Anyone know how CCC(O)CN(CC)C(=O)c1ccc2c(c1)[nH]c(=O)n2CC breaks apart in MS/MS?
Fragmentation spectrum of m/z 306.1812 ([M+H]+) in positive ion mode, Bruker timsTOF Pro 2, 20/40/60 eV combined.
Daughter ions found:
[
	x: 100.1123; intensity: 6; ann: C6H14N+
	x: 105.0448; intensity: 15; ann: C6H5N2+
	x: 133.0402; intensity: 23; ann: C7H5N2O+
	x: 146.0476; intensity: 6; ann: C8H6N2O+
	x: 161.0350; intensity: 21; ann: C8H5N2O2+
	x: 161.0715; intensity: 16; ann: C9H9N2O+
	x: 189.0666; intensity: 100; ann: C10H9N2O2+
	x: 306.1811; intensity: 4; ann: C16H24N3O3+
]
